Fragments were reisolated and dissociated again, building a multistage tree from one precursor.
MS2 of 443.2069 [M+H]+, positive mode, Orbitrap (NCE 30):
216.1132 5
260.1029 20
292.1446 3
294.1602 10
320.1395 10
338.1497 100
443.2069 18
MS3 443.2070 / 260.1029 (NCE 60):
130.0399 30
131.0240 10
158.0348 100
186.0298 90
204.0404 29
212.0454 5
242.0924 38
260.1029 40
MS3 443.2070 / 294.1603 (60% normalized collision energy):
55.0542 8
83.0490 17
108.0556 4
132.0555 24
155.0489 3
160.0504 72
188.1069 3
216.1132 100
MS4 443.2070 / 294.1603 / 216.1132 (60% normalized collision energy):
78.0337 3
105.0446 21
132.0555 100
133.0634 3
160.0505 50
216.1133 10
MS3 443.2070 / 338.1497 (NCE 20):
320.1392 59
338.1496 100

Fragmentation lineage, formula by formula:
C26H27N4O3+, minus C8H7NO2 gives C18H20N3O+, minus C6H6 gives C12H14N3O+
C26H27N4O3+, minus C7H7N gives C19H20N3O3+
Q: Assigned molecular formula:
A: C26H26N4O3
Q: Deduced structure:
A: COc1cccc(NC(=O)c2cnn3c2NC2=C(C(=O)CC(C)(C)C2)C3c2ccccc2)c1
